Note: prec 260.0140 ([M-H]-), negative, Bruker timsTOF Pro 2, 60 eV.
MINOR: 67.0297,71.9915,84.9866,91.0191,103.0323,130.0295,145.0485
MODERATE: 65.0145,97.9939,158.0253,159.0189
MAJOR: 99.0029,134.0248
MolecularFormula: C11H7N3O3S
Suggested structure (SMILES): O=C(Nc1nccs1)c1cccc2[nH]c(=O)oc12
